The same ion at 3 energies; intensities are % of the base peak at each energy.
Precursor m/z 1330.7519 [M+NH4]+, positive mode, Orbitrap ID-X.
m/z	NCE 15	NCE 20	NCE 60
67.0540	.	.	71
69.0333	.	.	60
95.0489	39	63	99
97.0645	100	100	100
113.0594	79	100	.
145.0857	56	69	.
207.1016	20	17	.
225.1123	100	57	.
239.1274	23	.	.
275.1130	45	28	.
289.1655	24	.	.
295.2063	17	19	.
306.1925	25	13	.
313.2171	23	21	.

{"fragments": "313.2171 C21H29O2+, 275.1130 C12H19O7+, 113.0594 C6H9O2+, 97.0645 C6H9O+, 95.0489 C6H7O+, 69.0333 C4H5O+, 67.0540 C5H7+", "formula": "C67H108O25", "class": "Steroids and steroid derivatives / Steroidal glycosides", "smiles": "CC=C(C)C(=O)OC1CC2C(CC=C3CC(OC4CC(OC)C(OC5CC(OC)C(OC6CC(OC)C(OC7CC(OC)C(OC8CC(OC)C(OC9OC(CO)C(O)C(O)C9O)C(C)O8)C(C)O7)C(C)O6)C(C)O5)C(C)O4)CCC32C)C2(O)CCC(C(C)=O)C12C"}
